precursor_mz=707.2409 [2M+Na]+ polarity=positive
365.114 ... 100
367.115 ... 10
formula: C15H22N2O5S
rdbe: 6
instrument: Bruker timsTOF Pro 2
collision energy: 20 eV
ccs: 251.4
